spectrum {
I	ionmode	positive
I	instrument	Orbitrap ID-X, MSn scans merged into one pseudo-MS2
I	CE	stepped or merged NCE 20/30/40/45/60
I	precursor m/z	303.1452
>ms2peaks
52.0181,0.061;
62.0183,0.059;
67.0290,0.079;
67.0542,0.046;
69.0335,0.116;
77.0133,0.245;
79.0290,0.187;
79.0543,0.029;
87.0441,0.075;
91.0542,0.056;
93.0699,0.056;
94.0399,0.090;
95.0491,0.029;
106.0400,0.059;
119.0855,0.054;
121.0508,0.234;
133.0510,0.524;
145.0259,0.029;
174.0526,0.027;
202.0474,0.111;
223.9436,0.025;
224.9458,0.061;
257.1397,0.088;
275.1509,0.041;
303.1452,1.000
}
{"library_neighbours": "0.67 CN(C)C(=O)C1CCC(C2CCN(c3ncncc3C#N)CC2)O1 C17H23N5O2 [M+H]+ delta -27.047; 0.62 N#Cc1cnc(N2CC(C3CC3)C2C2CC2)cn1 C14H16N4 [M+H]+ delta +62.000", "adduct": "[M+H]+", "formula": "C15H18N4O3", "rdbe": "9", "name": "(2R,5S)-5-[1-(5-cyanopyrimidin-4-yl)piperidin-4-yl]oxolane-2-carboxylic acid", "smiles": "N#Cc1cncnc1N1CCC(C2CCC(C(=O)O)O2)CC1"}
